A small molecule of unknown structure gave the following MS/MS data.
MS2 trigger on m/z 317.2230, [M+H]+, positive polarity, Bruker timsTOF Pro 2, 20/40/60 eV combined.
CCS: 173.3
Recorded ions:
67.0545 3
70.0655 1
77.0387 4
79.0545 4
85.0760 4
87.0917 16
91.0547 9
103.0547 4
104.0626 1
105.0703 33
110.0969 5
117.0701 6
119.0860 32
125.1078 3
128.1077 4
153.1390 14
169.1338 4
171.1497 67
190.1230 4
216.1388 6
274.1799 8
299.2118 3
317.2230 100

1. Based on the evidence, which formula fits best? C19H28N2O2
2. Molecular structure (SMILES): Cc1cccc(CCC(=O)N2CCN(C3CCCC3O)CC2)c1
3. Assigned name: 1-[4-(2-hydroxycyclopentyl)piperazin-1-yl]-3-(3-methylphenyl)propan-1-one
